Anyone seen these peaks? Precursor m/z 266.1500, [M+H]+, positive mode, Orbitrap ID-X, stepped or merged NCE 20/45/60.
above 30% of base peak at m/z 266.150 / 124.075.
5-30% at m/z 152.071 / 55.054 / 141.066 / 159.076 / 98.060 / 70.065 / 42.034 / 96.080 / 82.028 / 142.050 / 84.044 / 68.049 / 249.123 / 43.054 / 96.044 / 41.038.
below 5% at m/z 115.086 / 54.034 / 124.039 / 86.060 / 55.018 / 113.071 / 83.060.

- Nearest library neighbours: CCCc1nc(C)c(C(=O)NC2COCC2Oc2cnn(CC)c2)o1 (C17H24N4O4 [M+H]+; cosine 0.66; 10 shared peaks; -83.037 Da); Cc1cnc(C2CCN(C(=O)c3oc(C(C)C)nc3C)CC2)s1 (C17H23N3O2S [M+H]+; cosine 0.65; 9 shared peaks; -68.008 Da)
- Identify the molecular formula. C13H19N3O3
- Fragmentation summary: 152.071 C8H10NO2+, 124.075 C7H10NO+, 55.054 C4H7+
- Groups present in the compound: amide, pyrrolidine
- Give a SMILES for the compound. Cc1nc(C(C)C)oc1C(=O)N1CCC(C(N)=O)C1
